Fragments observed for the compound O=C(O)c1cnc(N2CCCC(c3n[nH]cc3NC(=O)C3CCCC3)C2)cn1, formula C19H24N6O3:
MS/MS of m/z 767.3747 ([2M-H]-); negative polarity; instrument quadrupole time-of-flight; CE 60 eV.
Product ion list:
mz:94.041, intensity:7
mz:232.146, intensity:57
mz:244.146, intensity:29
mz:339.194, intensity:100
mz:383.185, intensity:39
CCS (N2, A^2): 273.9
